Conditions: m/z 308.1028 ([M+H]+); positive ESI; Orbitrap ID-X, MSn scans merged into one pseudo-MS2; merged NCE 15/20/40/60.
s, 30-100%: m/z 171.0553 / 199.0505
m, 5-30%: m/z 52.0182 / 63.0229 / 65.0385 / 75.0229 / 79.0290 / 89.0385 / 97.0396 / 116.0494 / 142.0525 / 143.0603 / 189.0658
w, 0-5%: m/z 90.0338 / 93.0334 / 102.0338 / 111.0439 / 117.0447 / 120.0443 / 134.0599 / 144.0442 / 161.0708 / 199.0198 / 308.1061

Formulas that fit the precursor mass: C9H14F5N3O3 (0.0 ppm), C17H13N3O3 (-0.5 ppm), C13H17F3NO2P (+2.0 ppm), C10H19ClN5O2P (-3.1 ppm); 22 CHNOPSFCl formulas within 5 ppm. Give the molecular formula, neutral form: C17H13N3O3. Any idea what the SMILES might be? O=C(Nc1ccccc1O)c1cccc(Oc2cnccn2)c1.
